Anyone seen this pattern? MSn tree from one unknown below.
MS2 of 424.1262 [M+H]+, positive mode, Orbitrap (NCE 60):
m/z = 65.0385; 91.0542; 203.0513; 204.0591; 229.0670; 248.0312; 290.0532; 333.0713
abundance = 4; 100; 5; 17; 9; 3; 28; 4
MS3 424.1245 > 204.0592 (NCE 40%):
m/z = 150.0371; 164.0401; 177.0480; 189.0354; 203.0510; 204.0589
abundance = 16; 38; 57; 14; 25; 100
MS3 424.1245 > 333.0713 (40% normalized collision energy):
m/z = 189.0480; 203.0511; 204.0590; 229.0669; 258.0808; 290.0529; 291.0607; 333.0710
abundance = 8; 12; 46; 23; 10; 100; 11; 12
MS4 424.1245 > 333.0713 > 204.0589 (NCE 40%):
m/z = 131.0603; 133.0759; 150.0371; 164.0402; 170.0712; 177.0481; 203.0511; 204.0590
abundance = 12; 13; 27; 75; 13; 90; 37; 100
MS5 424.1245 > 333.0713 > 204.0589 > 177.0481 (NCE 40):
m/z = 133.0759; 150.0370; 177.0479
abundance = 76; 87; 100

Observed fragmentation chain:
C21H22N5OS2+ -(C11H12N2OS)-> C10H10N3S+
C21H22N5OS2+ -(C7H7)-> C14H15N5OS2+ -(C4H5N2OS)-> C10H10N3S+ -(CHN)-> C9H9N2S+
formula: C21H21N5OS2
smiles: CC(=O)CSc1nnc(-c2sc3nc(C)cc(C)c3c2N)n1Cc1ccccc1
name: 1-{[5-(3-amino-4,6-dimethylthieno[2,3-b]pyridin-2-yl)-4-benzyl-4H-1,2,4-triazol-3-yl]sulfanyl}acetone
